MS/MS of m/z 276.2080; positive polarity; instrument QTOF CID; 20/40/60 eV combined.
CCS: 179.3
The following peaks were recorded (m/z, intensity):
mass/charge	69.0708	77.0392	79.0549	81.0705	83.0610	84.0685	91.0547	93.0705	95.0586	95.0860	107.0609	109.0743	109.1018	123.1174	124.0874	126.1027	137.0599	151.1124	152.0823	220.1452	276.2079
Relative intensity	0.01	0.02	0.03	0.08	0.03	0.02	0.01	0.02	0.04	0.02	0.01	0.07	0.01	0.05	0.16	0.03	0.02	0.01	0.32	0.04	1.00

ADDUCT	[M+H]+
FORMULA	C16H25N3O
SMILES	CC(C)=CC1C(C(=O)Nc2c(C)nn(C)c2C)C1(C)C
